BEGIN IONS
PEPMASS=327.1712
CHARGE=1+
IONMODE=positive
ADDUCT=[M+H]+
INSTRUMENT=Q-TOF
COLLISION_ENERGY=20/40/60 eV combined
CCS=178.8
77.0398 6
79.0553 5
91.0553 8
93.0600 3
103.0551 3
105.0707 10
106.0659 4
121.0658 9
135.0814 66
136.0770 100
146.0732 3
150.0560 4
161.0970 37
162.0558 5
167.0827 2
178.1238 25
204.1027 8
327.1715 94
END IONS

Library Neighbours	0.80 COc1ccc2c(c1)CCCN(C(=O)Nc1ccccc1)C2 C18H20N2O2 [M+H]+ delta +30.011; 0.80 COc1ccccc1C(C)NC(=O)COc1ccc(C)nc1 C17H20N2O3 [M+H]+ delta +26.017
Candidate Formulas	C19H22N2O3 (+2.7 ppm), C16H26ClF3O (+4.6 ppm), C14H23ClN6O (+5.3 ppm), C15H28ClFO4 (-6.4 ppm), C14H28F2N2S2 (-7.0 ppm); 40 CHNOPSFCl formulas within 10 ppm
Formula	C19H22N2O3
Precursor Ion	C19H23N2O3+
Fragments	204.1027 C12H14NO2+, 178.1238 C11H16NO+, 161.0970 C11H13O+, 136.0770 C8H10NO+, 135.0814 C9H11O+, 121.0658 C8H9O+, 105.0707 C8H9+, 91.0553 C7H7+
Smiles	COc1cccc(NC(=O)N2CCCc3cc(OC)ccc3C2)c1
Name	7-methoxy-N-(3-methoxyphenyl)-2,3,4,5-tetrahydro-1H-2-benzazepine-2-carboxamide
